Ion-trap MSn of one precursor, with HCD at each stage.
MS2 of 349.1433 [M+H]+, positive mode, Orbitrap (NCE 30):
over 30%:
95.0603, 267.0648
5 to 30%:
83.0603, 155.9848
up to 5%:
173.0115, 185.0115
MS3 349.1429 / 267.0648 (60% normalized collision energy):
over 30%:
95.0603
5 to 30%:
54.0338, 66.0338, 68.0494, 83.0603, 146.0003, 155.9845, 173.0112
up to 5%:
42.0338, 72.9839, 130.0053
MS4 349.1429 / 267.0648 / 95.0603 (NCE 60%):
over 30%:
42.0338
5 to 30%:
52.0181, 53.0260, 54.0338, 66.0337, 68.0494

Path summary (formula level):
C17H22ClN4O2+, minus C6H10 gives C11H12ClN4O2+, minus C6H5ClN2O2 gives C5H7N2+
Formula	C17H21ClN4O2
Smiles	Cc1[nH]ncc1CNC(=O)c1cnc(OC2CCCCC2)c(Cl)c1
